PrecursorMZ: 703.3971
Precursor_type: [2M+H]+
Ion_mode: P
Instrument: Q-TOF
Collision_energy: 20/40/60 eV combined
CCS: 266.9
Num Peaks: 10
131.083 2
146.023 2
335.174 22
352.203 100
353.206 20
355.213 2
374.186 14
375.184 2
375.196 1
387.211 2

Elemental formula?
C21H25N3O2
What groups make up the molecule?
amide, urea, benzene ring, piperidine
Proposed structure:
C(CC1CCN(C(=O)c2cccc(NC(N)=O)c2)CC1)c1ccccc1
